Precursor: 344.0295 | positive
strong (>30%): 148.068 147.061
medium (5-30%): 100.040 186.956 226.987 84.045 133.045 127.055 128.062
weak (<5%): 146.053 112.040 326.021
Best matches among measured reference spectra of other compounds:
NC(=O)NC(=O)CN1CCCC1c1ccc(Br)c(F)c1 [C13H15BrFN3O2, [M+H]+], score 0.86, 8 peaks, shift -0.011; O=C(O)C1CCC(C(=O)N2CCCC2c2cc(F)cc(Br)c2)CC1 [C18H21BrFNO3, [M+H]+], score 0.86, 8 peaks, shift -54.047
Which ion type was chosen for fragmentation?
[M+H]+
Formula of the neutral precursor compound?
C14H15BrFNO3
IHD?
7
Predicted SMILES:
O=C(O)CCC(=O)N1CCCC1c1cc(F)cc(Br)c1
Instrument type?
Bruker timsTOF Pro 2
CE:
40 eV
CCS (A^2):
169.4
